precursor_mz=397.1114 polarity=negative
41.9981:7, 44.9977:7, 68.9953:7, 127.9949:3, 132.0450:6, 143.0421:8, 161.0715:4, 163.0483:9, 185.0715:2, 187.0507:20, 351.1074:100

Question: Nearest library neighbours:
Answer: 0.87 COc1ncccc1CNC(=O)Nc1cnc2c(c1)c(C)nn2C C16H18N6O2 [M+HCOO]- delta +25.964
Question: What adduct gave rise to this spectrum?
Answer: [M+HCOO]-
Question: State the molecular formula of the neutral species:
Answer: C16H15F3N4O2
Question: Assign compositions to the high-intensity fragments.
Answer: 351.1074 C16H14F3N4O2-; 187.0507 C10H7N2O2-; 163.0483 C6H6F3N2-
Question: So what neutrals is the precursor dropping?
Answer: CH2O2 (formic acid from the adduct) to 351.1074
Question: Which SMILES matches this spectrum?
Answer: Cc1nn(CC(F)(F)F)cc1C(=O)Nc1ccc2c(c1)C(=O)NCC2
Question: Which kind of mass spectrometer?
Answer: Orbitrap ID-X
Question: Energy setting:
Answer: stepped or merged NCE 15/20/60
